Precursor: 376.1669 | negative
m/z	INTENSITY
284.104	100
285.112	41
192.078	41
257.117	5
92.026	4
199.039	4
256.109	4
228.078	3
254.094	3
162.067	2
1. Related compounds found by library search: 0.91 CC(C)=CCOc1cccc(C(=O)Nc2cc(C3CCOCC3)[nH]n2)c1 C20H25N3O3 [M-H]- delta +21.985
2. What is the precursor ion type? [M-H]-
3. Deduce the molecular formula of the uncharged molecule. C22H23N3O3
4. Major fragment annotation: 285.112 C15H15N3O3-; 284.104 C15H14N3O3-; 256.109 C14H14N3O2-; 192.078 C9H10N3O2-; 92.026 C4H2N3-
5. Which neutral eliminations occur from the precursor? C7H8 (toluene) to 284.104
6. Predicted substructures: amide, benzene ring, pyrazole
7. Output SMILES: c1cccc(COc2cccc(C(=O)Nc3cc(C4CCOCC4)[nH]n3)c2)c1
8. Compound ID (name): 3-(benzyloxy)-N-[5-(oxan-4-yl)-1H-pyrazol-3-yl]benzamide
9. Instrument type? Bruker timsTOF Pro 2
10. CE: 40 eV
11. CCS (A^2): 207.9
